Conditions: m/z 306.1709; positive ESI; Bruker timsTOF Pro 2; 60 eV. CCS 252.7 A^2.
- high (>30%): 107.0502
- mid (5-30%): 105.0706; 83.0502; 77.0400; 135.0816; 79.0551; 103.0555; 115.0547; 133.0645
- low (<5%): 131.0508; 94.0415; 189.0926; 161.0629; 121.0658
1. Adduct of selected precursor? [M+H]+
2. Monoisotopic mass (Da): 305.1627
3. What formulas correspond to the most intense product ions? 107.0502 C7H7O+, 105.0706 C8H9+, 83.0502 C5H7O+
4. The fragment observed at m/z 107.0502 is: C7H7O+
5. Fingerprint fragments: 107.0502 = hydroxybenzyl, 77.0400 = phenyl
6. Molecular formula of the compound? C17H23NO4
7. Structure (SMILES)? CCOc1ccc(CC(CNC(=O)C2CC2C)C(=O)O)cc1
8. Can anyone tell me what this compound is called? 2-[(4-ethoxyphenyl)methyl]-3-[(2-methylcyclopropyl)formamido]propanoic acid
